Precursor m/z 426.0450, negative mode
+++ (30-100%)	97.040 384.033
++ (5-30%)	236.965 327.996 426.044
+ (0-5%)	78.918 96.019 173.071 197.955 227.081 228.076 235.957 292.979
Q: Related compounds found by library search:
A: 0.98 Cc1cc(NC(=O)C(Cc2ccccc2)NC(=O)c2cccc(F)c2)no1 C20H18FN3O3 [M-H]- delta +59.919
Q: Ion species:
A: [M-H]-
Q: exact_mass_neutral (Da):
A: 427.0532
Q: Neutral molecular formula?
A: C20H18BrN3O3
Q: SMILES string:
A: Cc1cc(NC(=O)C(Cc2ccccc2)NC(=O)c2cccc(Br)c2)no1
Q: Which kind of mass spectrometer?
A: Orbitrap ID-X
Q: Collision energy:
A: NCE 15
